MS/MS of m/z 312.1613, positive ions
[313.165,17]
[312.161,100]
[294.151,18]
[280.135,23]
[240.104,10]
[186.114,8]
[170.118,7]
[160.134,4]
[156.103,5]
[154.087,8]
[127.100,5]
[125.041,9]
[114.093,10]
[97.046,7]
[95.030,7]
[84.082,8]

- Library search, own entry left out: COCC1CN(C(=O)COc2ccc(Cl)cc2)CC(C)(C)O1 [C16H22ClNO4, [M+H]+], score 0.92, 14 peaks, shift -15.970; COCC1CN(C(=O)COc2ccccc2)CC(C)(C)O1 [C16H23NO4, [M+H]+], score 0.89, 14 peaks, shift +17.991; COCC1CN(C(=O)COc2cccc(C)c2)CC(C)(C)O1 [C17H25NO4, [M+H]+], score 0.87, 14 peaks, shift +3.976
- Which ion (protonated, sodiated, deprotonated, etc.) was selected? [M+H]+
- Top-ranked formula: C16H22FNO4
- Precursor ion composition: C16H23FNO4+
- Putative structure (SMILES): COCC1CN(C(=O)COc2ccccc2F)CC(C)(C)O1
- Which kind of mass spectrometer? Bruker timsTOF Pro 2
- Which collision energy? 20/40/60 eV combined
- Collision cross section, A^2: 173.3
